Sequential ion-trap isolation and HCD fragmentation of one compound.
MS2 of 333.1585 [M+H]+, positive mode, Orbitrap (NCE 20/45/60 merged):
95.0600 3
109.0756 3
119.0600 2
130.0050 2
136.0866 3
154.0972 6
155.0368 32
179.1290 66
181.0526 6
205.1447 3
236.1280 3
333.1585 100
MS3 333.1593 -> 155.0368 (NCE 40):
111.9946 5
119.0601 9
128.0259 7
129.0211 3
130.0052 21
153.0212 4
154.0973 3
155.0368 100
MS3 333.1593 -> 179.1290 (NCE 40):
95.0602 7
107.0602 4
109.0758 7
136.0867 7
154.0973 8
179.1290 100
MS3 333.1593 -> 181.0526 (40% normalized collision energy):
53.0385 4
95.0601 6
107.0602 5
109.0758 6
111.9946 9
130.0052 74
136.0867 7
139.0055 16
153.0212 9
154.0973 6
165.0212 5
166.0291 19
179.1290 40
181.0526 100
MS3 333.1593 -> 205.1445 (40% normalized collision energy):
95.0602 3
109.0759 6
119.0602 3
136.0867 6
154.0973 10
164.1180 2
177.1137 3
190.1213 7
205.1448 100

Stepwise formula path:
C16H22ClN6+ -(C9H14N4)-> C7H8ClN2+
C16H22ClN6+ -(C7H7ClN2)-> C9H15N4+
C16H22ClN6+ -(C7H12N4)-> C9H10ClN2+
C16H22ClN6+ -(C5H5ClN2)-> C11H17N4+
Q: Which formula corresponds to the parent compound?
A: C16H21ClN6
Q: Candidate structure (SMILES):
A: Cc1cc(N(C)C)nc(N2CCN(c3ccc(Cl)cn3)CC2)n1
